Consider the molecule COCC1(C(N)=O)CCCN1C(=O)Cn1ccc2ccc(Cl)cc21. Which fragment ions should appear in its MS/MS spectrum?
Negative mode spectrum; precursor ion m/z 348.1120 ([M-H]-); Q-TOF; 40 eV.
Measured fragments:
>30%: 150.011 [C8H5ClN-] / 190.007 [C10H5ClNO-] / 330.101 [C17H17ClN3O2-]
5-30%: 157.098 [C7H13N2O2-] / 162.011 [C9H5ClN-] / 183.078 [C8H11N2O3-] / 189.022 [C10H6ClN2-] / 257.036
<5%: 273.078 [C15H14ClN2O-]
